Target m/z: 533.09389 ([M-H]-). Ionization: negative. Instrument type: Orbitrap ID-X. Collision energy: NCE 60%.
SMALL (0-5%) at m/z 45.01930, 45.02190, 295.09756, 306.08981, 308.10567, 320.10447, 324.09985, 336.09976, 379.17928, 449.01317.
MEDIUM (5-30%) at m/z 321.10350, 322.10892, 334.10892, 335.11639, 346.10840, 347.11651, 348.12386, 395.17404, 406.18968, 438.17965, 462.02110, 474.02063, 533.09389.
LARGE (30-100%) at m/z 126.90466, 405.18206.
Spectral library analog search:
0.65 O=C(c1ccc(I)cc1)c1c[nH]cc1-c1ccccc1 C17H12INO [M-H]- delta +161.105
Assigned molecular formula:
C25H23IN6
Fragment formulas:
474.02063 C22H13IN5-; 406.18968 C25H22N6-; 405.18206 C25H21N6-; 334.10892 C21H12N5-; 126.90466 I-
Characteristic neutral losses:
I (an iodine radical) to 406.18968, HI (hydrogen iodide) to 405.18206
Identify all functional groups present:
tertiary amine, aniline nitrogen, benzene ring, piperazine, imidazole
Please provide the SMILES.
CN1CCN(c2ccc3nc(-c4ccc5nc(-c6ccccc6I)[nH]c5c4)[nH]c3c2)CC1
Name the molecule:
ortho-iodoHoechst 33258
